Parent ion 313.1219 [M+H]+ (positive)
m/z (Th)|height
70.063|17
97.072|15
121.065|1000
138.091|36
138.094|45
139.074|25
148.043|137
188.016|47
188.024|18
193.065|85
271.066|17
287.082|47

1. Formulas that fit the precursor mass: C14H20N2O4S (+0.8 ppm), C7H15ClF2N10 (+2.7 ppm), C15H21FN2S2 (+5.1 ppm), C14H21ClN4S (-9.4 ppm); 50 CHNOPSFCl formulas within 10 ppm
2. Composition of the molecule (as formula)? C14H20N2O4S
3. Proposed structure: CS(=O)(=O)N1CCCC1C(=O)NC1CCCc2occc21
4. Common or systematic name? 1-methanesulfonyl-N-(4,5,6,7-tetrahydro-1-benzofuran-4-yl)pyrrolidine-2-carboxamide
5. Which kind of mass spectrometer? Bruker timsTOF Pro 2
6. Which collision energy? 20 eV
7. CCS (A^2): 167.6
